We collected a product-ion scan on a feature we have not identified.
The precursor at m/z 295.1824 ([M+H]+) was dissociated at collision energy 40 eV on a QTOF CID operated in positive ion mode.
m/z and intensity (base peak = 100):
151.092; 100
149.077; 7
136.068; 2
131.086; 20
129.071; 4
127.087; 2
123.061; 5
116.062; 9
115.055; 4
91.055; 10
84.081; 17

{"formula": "C16H23FN2O2", "smiles": "Cc1cc(C(C)NC(=O)N2CCCC(O)C2)cc(C)c1F"}
